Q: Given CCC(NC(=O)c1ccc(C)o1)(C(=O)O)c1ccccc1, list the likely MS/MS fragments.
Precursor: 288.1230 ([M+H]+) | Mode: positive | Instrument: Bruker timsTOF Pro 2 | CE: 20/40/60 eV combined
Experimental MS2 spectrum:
dominant (>30%): [79.054 [C6H7+] 91.054 [C7H7+] 107.049 [C7H7O+] 109.028 [C6H5O2+] 126.055 [C6H8NO2+]]
intermediate (5-30%): [77.039 [C6H5+] 115.054 [C9H7+] 117.070 [C9H9+] 135.081 [C9H11O+] 242.118 [C15H16NO2+]]
minor (<5%): [83.049 [C5H7O+] 134.096 [C9H12N+] 163.076 [C10H11O2+]]
